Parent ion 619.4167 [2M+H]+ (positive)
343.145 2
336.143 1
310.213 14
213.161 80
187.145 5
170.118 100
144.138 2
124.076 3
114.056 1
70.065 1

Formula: C16H27N3O3
Fragments: 310.213 C16H28N3O3+; 213.161 C11H21N2O2+; 170.118 C9H16NO2+
Smiles: Cc1noc(C)c1C(C)NC(=O)N1CCC(OCC(C)C)C1
Instrument: Bruker timsTOF Pro 2
Collision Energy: 40 eV
Ccs: 246.2
